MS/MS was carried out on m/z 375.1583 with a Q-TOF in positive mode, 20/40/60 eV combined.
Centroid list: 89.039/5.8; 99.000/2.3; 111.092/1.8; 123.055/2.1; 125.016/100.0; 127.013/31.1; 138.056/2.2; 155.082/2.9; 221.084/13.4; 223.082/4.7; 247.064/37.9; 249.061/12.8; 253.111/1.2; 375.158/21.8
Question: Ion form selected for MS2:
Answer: [M+H]+
Question: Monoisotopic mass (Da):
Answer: 374.1510
Question: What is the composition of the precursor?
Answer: C19H24ClN4O2+
Question: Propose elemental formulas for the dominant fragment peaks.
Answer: 247.064 C13H12ClN2O+; 221.084 C12H14ClN2+; 125.016 C7H6Cl+; 89.039 C7H5+
Question: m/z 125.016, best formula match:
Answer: C7H6Cl+
Question: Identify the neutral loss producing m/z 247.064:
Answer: C6H12N2O
Question: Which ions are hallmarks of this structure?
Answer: 125.016 = chlorobenzyl
Question: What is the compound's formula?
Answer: C19H23ClN4O2
Question: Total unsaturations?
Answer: 10
Question: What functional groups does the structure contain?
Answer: amide, benzene ring, pyrazole, aryl chloride
Question: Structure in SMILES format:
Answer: O=C(NC1CCC(C(N)=O)C1)c1c(C)nn(Cc2ccc(Cl)cc2)c1C
Question: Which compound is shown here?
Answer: rac-N-[(1R,3S)-3-carbamoylcyclopentyl]-1-[(4-chlorophenyl)methyl]-3,5-dimethyl-1H-pyrazole-4-carboxamide
